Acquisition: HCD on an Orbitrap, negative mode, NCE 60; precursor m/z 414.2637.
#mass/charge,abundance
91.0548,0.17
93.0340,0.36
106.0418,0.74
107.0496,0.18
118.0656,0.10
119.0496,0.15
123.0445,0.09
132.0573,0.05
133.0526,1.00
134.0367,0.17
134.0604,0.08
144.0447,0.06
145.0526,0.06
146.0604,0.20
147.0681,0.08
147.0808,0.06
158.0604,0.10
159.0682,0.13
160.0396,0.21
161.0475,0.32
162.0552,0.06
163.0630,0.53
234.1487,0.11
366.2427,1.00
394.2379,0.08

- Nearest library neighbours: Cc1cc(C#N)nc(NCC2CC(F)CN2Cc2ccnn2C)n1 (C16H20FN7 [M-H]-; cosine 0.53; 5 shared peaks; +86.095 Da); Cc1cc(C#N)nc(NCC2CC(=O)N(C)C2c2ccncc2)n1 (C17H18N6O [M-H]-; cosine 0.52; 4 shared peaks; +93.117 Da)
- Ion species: [M-H]-
- Give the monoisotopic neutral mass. 415.2723
- So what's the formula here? C25H37NO4
- Give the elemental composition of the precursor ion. C25H36NO4-
- Note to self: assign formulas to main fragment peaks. 366.2427 C24H32NO2-; 163.0630 C9H9NO2-; 133.0526 C8H7NO-; 106.0418 C7H6O-; 93.0340 C6H5O-
- Based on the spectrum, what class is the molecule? Benzenoids > Benzene and substituted derivatives > Benzyl alcohols
- SMILES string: OCc1cc(C(O)CNCCCCCCOCCCCc2ccccc2)ccc1O
- Name: salmeterol
